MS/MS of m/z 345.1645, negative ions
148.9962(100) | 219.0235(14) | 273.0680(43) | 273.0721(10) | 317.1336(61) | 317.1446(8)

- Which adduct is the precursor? [M-H]-
- Formula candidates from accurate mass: C19H26N2O2S (+0.8 ppm), C21H27ClO2 (+5.3 ppm), C11H23ClN10O (-7.8 ppm), C17H25F3N2S (+7.9 ppm), C14H24ClFN6O (+9.7 ppm); 56 CHNOPSFCl formulas within 10 ppm
- Neutral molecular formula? C19H26N2O2S
- Fragmentation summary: 317.1336 C17H21N2O2S-; 219.0235 C10H7N2O2S-; 148.9962 C7H3NOS-
- Substructures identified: amide, lactam, thioether, benzene ring
- SMILES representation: C1CC(CCC)CCN(C(=O)c2ccc3c(c2)NC(=O)CCS3)C1
- Proposed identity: 7-(4-propylazepane-1-carbonyl)-2,3,4,5-tetrahydro-1,5-benzothiazepin-4-one
- MS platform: Bruker timsTOF Pro 2
- CE: 60 eV
- Collision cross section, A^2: 193.6
